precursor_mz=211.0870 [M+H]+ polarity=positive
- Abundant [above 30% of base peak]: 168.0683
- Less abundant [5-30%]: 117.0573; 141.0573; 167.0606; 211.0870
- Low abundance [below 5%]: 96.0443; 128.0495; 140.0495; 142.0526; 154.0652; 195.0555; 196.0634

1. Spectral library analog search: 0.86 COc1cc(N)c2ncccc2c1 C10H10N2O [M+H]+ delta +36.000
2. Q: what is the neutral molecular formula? C13H10N2O
3. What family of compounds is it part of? Organooxygen compounds / Ethers
4. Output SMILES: c1ncc(C#Cc2ccccn2)cc1OC
5. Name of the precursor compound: methoxy-PEPy
6. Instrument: Orbitrap ID-X
7. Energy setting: 60% (normalized)
